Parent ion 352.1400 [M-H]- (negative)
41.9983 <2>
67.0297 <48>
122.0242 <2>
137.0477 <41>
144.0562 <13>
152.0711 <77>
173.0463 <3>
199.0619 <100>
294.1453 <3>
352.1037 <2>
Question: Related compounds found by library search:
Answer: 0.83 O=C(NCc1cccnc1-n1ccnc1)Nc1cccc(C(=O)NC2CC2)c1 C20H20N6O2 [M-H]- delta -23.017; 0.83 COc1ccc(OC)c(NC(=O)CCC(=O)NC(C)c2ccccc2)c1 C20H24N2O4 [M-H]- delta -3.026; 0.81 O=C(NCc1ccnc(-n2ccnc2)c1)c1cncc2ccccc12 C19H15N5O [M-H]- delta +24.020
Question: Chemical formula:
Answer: C18H19N5O3
Question: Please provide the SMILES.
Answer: O(C)c1ccc(OC)c(NC(=O)NCc2cccnc2-n2ccnc2)c1
Question: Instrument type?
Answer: Orbitrap ID-X
Question: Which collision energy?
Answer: 20% (normalized)
